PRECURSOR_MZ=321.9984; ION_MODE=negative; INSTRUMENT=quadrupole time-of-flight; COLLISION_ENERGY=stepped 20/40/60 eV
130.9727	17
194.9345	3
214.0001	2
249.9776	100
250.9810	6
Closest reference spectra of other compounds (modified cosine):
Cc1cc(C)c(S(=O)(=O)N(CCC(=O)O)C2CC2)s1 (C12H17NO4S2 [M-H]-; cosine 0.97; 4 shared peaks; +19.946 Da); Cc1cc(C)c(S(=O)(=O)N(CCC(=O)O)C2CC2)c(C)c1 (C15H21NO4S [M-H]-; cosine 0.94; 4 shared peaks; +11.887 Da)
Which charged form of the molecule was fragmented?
[M-H]-
Monoisotopic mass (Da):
323.0053
Molecular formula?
C11H14ClNO4S2
Annotated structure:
Cc1cc(S(=O)(=O)N(CCC(=O)O)C2CC2)sc1Cl
